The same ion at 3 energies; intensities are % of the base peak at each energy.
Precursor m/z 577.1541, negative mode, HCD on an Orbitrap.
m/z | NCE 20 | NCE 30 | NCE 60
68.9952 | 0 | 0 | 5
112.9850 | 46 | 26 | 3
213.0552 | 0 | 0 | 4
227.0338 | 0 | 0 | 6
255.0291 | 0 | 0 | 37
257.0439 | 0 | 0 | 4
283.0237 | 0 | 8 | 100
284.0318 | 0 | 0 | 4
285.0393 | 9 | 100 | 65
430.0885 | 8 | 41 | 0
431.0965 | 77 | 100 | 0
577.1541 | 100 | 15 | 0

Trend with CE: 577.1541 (C27H29O14-) dominant early, 283.0237 (C15H7O6-) dominant late.
ADDUCT	[M-H]-
FRAGMENTS	431.0965 C21H19O10-; 430.0885 C21H18O10-; 285.0393 C15H9O6-; 283.0237 C15H7O6-; 255.0291 C14H7O5-
FORMULA	C27H30O14
CLASS	Phenylpropanoids and polyketides > Flavonoids > Flavonoid glycosides
NP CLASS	Shikimates and Phenylpropanoids > Flavonoids > Flavonols
NAME	Kaempferitrin
SMILES	CC1OC(Oc2cc(O)c3c(=O)c(OC4OC(C)C(O)C(O)C4O)c(-c4ccc(O)cc4)oc3c2)C(O)C(O)C1O
